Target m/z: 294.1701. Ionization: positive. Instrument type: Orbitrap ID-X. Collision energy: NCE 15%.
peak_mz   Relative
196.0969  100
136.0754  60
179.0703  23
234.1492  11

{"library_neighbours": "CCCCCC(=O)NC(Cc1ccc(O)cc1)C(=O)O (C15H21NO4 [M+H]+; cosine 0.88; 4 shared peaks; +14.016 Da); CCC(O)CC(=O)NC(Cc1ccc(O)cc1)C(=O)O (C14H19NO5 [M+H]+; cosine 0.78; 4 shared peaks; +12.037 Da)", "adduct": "[M+H]+", "neutral_mass": "293.1627", "formula": "C16H23NO4", "diagnostic_ions": "136.0754 = tyrosine immonium", "smiles": "O(C)C(=O)C(Cc1ccc(O)cc1)NC(=O)CCCCC", "name": "Defensamide"}
